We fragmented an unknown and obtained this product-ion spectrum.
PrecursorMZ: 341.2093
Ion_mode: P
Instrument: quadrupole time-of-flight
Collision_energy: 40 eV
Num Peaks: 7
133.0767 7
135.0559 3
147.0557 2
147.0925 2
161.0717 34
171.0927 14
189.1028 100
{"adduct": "[M+H]+", "neutral_mass": "340.2012", "precursor_ion": "C18H25N6O+", "fragments": "189.1028 C11H13N2O+; 171.0927 C11H11N2+; 161.0717 C9H9N2O+; 133.0767 C8H9N2+", "formula": "C18H24N6O", "rdbe": "10", "groups": "amide; aniline nitrogen; pyridine; piperidine", "smiles": "O=C(c1cccnc1N1CCCCC1)N1CCCC(n2ccnn2)C1", "name": "2-(piperidin-1-yl)-3-[3-(1H-1,2,3-triazol-1-yl)piperidine-1-carbonyl]pyridine"}
